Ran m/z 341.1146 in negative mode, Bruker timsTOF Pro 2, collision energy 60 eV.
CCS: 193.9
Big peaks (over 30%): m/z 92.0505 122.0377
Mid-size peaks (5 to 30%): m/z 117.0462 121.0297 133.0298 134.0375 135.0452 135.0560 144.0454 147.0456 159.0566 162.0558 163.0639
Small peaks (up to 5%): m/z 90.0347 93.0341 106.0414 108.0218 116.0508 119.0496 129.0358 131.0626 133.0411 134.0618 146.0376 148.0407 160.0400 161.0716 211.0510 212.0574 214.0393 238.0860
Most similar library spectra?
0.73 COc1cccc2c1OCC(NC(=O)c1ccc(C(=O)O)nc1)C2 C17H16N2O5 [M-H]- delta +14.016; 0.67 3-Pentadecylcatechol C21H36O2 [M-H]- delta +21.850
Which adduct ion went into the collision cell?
[M-H]-
Chemical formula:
C18H18N2O5
Major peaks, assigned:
163.0639 C9H9NO2-, 122.0377 C7H6O2-, 92.0505 C6H6N-
Resolved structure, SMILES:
COc1cccc2c1OCC(NC(=O)c1ccc(C(=O)O)c(C)n1)C2
Name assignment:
6-[(8-methoxy-3,4-dihydro-2H-1-benzopyran-3-yl)carbamoyl]-2-methylpyridine-3-carboxylic acid
